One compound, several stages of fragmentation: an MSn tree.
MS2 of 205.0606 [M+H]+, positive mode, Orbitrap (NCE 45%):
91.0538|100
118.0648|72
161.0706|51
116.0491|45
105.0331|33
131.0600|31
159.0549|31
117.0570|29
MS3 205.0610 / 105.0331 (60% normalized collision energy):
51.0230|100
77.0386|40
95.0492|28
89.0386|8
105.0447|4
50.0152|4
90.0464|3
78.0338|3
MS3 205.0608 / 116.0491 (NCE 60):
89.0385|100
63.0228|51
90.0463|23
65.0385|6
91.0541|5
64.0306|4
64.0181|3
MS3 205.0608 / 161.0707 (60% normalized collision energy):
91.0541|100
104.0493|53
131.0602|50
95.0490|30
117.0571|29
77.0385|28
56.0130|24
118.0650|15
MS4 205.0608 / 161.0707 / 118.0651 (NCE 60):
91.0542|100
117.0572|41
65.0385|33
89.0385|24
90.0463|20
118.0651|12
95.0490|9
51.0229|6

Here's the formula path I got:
C10H9N2O3+, minus C3H4N2O2 gives C7H5O+
C10H9N2O3+, minus CO2 gives C9H9N2O+, minus CHNO gives C8H8N+
FORMULA: C10H8N2O3
SMILES: O=C(O)c1ccc(-n2cc[nH]c2=O)cc1
